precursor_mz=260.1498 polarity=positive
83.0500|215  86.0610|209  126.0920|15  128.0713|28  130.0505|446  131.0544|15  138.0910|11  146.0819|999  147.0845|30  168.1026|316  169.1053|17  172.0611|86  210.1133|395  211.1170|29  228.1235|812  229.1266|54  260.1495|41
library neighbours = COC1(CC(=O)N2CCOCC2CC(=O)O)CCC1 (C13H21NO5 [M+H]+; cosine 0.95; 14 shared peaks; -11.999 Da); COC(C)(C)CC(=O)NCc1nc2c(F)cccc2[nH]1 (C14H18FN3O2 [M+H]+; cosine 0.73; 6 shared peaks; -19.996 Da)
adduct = [M+H]+
candidate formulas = C13H25NS2 (-1.2 ppm), C12H21NO5 (+2.1 ppm), C13H17N5O (-3.0 ppm), C13H22FNOS (+7.4 ppm), C10H18FN5O2 (-7.4 ppm); 7 CHNOPSFCl formulas within 10 ppm
formula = C12H21NO5
fragments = 228.1235 C11H18NO4+, 210.1133 C11H16NO3+, 168.1026 C9H14NO2+, 146.0819 C6H12NO3+, 130.0505 C5H8NO3+
rdbe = 3
name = 2-[4-(3-methoxy-3-methylbutanoyl)morpholin-3-yl]acetic acid
smiles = N1(C(=O)CC(C)(C)OC)CCOCC1CC(=O)O
instrument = Bruker timsTOF Pro 2
collision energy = 20 eV
ccs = 155.0
